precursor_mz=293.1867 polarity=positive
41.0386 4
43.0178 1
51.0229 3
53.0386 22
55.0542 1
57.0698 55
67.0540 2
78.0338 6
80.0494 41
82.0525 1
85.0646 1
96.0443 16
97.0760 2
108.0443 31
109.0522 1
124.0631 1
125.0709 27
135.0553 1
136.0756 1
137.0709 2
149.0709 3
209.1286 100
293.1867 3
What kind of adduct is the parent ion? [M+H]+. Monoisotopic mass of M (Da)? 292.1787. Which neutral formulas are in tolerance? C13H25FN2O4 (-1.4 ppm), C16H24N2O3 (+2.5 ppm), C14H26F2N2S (+3.2 ppm), C15H29ClO3 (-3.8 ppm); 6 CHNOPSFCl formulas within 5 ppm. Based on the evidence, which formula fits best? C16H24N2O3. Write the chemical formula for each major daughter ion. 209.1286 C11H17N2O2+; 125.0709 C6H9N2O+; 108.0443 C6H6NO+; 80.0494 C5H6N+; 57.0698 C4H9+. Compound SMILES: CC(C)(C)C(=O)NCc1ccnc(OC2CCOCC2)c1. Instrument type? Orbitrap ID-X, MSn scans merged into one pseudo-MS2. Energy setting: stepped or merged NCE 20/30/40/60.
